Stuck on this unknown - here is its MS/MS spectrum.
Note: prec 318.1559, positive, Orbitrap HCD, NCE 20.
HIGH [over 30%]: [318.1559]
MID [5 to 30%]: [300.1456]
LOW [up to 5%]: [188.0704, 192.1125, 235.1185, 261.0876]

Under [M+H]+, neutral M equals 318.1559 - 1.0073 = 317.1486 Da.
We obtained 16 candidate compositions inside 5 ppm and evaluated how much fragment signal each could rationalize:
C15H19N5O3 -0.5 ppm, 94%
C10H20ClN9O +2.2 ppm, 94%
C9H20N9O2P +2.7 ppm, 94%
C8H25ClN7O2P -3.0 ppm, 94%
C12H20FN5O4 -4.1 ppm, 78%
Equal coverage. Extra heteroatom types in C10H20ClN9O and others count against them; C15H19N5O3 stands (-0.5 ppm, RDBE 9).
Identify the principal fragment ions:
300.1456 C15H18N5O2+, loss of water (H2O)
235.1185 C11H15N4O2+, loss of C4H5NO
192.1125 C10H14N3O+, loss of C5H6N2O2
Substructures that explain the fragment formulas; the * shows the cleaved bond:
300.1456 *CCC(NC(=O)c1cc(C)on1)C(C*)Nc1ccnc(C)n1
235.1185 *C(=O)NC1CCOCC1Nc1ccnc(C)n1
192.1125 *C1CCOCC1Nc1ccnc(C)n1
It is 5-methyl-N-[(3S,4S)-3-[(2-methylpyrimidin-4-yl)amino]oxan-4-yl]-1,2-oxazole-3-carboxamide, C15H19N5O3; SMILES string Cc1nccc(NC2COCCC2NC(=O)c2cc(C)on2)n1.
